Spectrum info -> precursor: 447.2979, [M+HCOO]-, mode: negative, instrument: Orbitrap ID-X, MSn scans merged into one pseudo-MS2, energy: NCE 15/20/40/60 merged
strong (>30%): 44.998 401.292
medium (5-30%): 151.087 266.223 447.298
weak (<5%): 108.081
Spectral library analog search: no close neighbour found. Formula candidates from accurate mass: C23H38N4O2 (+0.5 ppm), C18H38F4N4O (+3.8 ppm), C22H42O6 (+3.9 ppm), C22H43ClN2O2 (-4.0 ppm), C16H35FN10O (+4.4 ppm); 11 CHNOPSFCl formulas within 5 ppm. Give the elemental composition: C23H38N4O2. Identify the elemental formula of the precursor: C24H39N4O4-. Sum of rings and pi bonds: 7. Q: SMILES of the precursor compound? Cc1[nH]c(C(=O)N2CCC(CC(=O)NCCN3CCCCCC3)CC2)c(C)c1C. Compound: N-[2-(azepan-1-yl)ethyl]-2-[1-(3,4,5-trimethyl-1H-pyrrole-2-carbonyl)piperidin-4-yl]acetamide.
